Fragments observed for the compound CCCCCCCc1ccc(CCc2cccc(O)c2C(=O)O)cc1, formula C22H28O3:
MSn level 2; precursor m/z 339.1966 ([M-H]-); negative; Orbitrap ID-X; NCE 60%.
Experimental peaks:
```text
MZ 92.026 INT 14,
MZ 93.034 INT 3,
MZ 106.042 INT 100,
MZ 107.050 INT 2,
MZ 108.021 INT 3,
MZ 121.029 INT 48,
MZ 137.024 INT 3,
MZ 295.205 INT 7
```
